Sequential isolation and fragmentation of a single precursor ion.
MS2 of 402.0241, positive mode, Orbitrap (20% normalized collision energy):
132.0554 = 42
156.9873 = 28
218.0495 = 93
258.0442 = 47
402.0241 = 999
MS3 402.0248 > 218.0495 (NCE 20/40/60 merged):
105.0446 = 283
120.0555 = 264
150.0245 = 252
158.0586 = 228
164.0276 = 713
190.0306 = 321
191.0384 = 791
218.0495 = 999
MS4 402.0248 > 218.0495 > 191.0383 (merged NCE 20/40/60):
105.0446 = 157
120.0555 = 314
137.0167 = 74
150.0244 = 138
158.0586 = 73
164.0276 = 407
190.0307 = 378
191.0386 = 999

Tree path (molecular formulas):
C17H13ClN5OS2+ -(C8H5ClOS)-> C9H8N5S+ -(CHN)-> C8H7N4S+
- Adduct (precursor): [M+H]+
- Elemental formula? C17H12ClN5OS2
- Compound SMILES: O=C(CSc1ccc(Cl)cc1)Nc1ccc(-c2nn3cnnc3s2)cc1
